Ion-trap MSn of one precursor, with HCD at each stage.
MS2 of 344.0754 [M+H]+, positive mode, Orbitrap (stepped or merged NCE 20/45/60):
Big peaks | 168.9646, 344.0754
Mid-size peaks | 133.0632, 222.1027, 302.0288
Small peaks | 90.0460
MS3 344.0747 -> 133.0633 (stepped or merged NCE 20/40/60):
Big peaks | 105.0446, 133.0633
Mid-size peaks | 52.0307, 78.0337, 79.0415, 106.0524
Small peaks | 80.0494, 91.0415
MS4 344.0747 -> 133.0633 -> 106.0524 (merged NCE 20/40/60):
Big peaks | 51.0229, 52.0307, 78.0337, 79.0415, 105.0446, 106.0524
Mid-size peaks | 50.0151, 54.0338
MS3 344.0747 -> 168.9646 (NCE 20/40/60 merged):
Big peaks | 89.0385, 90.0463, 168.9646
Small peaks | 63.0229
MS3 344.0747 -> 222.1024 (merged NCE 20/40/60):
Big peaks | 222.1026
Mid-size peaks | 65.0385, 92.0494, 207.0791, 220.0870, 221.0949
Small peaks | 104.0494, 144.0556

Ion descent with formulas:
C17H19BrN3+ -(C10H12Br)-> C7H7N3+ -(CHN)-> C6H6N2+
C17H19BrN3+ -(C10H13N3)-> C7H6Br+
C17H19BrN3+ -(C3H7Br)-> C14H12N3+
Question: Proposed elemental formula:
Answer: C17H18BrN3
Question: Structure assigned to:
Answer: N-[(4-BROMOPHENYL)METHYL]-1-(PROPAN-2-YL)-1H-1,3-BENZODIAZOL-2-AMINE
Question: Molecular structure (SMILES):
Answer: CC(C)n1c(NCc2ccc(Br)cc2)nc2ccccc21
